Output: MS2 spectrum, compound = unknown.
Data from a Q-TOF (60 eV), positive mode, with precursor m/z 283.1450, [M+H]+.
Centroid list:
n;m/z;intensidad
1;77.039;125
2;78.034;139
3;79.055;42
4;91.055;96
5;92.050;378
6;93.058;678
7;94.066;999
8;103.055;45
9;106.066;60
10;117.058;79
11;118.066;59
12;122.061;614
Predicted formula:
C17H18N2O2
Which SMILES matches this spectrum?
C1COC(c2ccccc2)CN1C(=O)c1ccc(C)nc1
Common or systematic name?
4-(6-methylpyridine-3-carbonyl)-2-phenylmorpholine
